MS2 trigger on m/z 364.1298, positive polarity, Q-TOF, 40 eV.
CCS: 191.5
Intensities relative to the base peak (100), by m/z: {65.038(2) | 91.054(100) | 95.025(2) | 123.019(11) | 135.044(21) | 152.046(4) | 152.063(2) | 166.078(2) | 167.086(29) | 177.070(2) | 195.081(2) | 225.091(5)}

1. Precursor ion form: [M+H]+
2. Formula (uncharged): C20H17N3O4
3. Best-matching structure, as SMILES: c1cc(CNC(=O)c2ccc(=O)n(Cc3ccccc3)n2)cc2c1OCO2
